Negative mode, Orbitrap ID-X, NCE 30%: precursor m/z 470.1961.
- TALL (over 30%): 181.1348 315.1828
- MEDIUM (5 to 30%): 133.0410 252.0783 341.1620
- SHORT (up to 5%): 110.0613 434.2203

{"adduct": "[M+Cl]-", "formula": "C24H29N5O3", "name": "N3-(CYCLOPROPYLMETHYL)-N1-{4-[(PHENYLCARBAMOYL)AMINO]PHENYL}PIPERIDINE-1,3-DICARBOXAMIDE", "smiles": "C1CC(C(=O)NCC2CC2)CN(C(=O)Nc2ccc(NC(=O)Nc3ccccc3)cc2)C1"}
